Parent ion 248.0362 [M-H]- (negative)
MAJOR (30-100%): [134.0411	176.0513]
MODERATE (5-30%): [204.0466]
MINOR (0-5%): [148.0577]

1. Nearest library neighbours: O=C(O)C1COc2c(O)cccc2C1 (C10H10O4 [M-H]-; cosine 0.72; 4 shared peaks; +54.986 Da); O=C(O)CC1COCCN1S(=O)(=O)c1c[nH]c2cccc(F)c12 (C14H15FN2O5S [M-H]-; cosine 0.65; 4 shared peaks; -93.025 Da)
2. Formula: C12H8FNO4
3. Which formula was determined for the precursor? C12H7FNO4-
4. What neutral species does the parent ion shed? CO2 (carbon dioxide) to 204.0466
5. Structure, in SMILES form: O=C(O)c1coc(C(=O)Nc2cccc(F)c2)c1
6. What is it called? 5-[(3-fluorophenyl)carbamoyl]furan-3-carboxylic acid
7. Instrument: Bruker timsTOF Pro 2
8. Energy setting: 20 eV
9. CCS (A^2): 157.9
